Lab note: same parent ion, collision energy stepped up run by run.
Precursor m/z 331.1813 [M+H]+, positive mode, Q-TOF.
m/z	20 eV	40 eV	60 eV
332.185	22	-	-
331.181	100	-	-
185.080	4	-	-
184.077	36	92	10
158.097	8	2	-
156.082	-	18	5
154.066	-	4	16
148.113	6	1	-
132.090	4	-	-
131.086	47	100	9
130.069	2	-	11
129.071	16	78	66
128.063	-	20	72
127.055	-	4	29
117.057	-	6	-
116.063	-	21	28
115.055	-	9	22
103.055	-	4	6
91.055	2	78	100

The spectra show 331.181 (C22H23N2O+) as the strongest signal at low energy, with 91.055 (C7H7+) taking its place at high energy.
1. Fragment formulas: 184.077 C12H10NO+; 156.082 C11H10N+; 154.066 C11H8N+; 131.086 C10H11+; 129.071 C10H9+; 128.063 C10H8+; 127.055 C10H7+; 116.063 C9H8+
2. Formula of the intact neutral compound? C22H22N2O
3. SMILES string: O=C(c1cc2c(C3CC3)cccc2[nH]1)N1CC(Cc2ccccc2)C1
